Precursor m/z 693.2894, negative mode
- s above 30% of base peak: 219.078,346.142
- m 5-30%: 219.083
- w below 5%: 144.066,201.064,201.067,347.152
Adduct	[2M-H]-
Formula	C17H21N3O5
Fragments	346.142 C17H20N3O5-; 219.078 C11H11N2O3-; 201.067 C11H9N2O2-
Groups	carboxylic acid, amide, lactam, pyridine, morpholine
Smiles	O=C(O)CC1CN(C(=O)C2CC(=O)N(Cc3ccccn3)C2)CCO1
Instrument	Bruker timsTOF Pro 2
Collision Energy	40 eV
Ccs	251.3
